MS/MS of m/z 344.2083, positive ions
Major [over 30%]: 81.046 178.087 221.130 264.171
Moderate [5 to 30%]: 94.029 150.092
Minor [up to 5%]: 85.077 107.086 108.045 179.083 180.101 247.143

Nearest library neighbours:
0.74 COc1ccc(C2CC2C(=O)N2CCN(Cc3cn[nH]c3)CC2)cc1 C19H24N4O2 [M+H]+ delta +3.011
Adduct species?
[M+H]+
What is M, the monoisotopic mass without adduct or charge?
343.2008
Formula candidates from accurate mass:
C18H25N5O2 (+0.6 ppm), C15H26FN5O3 (-2.8 ppm), C13H25F4N5O (+4.4 ppm), C17H30ClN3O2 (-4.8 ppm), C10H30ClN9S (-6.8 ppm); 28 CHNOPSFCl formulas within 10 ppm
Formula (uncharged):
C18H25N5O2
SMILES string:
CC(C)Cc1cc(C(=O)N2CCN(Cc3cn[nH]c3)CC2)cc(O)n1
MS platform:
Bruker timsTOF Pro 2
CE:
40 eV
CCS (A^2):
216.1
